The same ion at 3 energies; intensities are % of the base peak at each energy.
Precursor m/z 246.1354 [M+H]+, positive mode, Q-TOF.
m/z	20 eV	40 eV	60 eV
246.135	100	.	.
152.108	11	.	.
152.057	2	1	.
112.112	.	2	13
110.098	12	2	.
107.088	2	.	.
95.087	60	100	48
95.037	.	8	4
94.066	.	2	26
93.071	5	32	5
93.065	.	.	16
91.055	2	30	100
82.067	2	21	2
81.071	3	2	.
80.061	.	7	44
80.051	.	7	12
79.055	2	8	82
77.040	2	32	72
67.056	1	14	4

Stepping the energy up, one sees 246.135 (C12H16N5O+) lose its lead to 91.055 (C7H7+).
What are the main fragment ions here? 152.108 C9H14NO+, 112.112 C7H14N+, 110.098 C7H12N+, 95.087 C7H11+, 94.066 C6H8N+, 93.071 C7H9+, 91.055 C7H7+, 82.067 C5H8N+
Molecular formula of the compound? C12H15N5O
Give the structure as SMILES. N#Cc1ncn(CC(=O)NCC2(C3CC3)CC2)n1
